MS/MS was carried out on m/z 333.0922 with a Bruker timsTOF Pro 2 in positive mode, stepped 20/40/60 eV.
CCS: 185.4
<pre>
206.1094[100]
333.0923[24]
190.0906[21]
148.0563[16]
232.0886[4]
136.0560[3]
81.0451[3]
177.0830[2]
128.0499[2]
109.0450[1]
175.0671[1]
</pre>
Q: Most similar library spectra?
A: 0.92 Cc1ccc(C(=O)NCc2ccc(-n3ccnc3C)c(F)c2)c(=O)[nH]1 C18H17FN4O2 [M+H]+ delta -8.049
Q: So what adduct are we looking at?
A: [M+H]+
Q: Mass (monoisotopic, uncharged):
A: 332.0840
Q: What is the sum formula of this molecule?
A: C16H14ClFN4O
Q: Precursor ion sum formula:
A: C16H15ClFN4O+
Q: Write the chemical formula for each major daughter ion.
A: 206.1094 C11H13FN3+, 190.0906 C11H11FN2+
Q: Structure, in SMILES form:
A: Cc1nccn1-c1ccc(CNC(=O)c2cc(Cl)c[nH]2)cc1F
